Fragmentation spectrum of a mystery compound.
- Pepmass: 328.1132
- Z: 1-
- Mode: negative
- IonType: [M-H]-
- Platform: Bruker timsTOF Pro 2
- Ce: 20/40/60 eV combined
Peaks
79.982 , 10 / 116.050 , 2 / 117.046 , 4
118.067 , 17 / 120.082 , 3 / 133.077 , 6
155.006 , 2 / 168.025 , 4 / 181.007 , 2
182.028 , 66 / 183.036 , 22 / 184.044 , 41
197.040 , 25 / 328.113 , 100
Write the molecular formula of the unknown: C17H19N3O2S. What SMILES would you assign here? CC(c1cccc(S(N)(=O)=O)c1)N(C)Cc1ccccc1C#N.
